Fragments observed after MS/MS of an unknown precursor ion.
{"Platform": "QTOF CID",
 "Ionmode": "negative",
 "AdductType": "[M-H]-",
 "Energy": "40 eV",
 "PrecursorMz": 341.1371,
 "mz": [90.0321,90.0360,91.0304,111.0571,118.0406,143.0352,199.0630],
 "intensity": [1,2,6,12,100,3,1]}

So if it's [M-H]-, the molecule itself is 341.1371 + 1.0073 = 342.1444 Da.
10 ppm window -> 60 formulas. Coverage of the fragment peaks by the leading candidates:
C16H18N6O3 +1.0 ppm, 100%
C13H19FN6O4 -2.4 ppm, 99%
C14H23N4O4P -3.8 ppm, 99%
C10H19N10O2P +4.0 ppm, 100%
C15H22N2O7 +4.9 ppm, 100%
Candidates C16H18N6O3 and C15H22N2O7 share identical fragment coverage; final call C16H18N6O3 (+1.0 ppm, RDBE 11).
Fragment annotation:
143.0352 C7H3N4-, loss of C9H14N2O3
118.0406 C6H4N3-, loss of C10H13N3O3
111.0571 C5H7N2O-, loss of C11H10N4O2
91.0304 C5H3N2-, loss of C11H14N4O3
Parts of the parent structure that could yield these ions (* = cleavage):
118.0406 *c1cnn2ncccc12
111.0571 *Oc1cnn(CC)c1
Spectrum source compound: CCn1cc(OC2COCC2NC(=O)c2cnn3ncccc23)cn1, C16H18N6O3.
